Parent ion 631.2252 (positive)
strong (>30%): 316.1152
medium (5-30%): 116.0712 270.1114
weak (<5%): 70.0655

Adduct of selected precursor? [2M+H]+
What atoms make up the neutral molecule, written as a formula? C15H16F3NO3
Compound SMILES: O=C(O)C1CCCN1C(=O)CCc1ccc(C(F)(F)F)cc1
MS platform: Bruker timsTOF Pro 2
CE: 40 eV
Collision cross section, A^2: 232.1
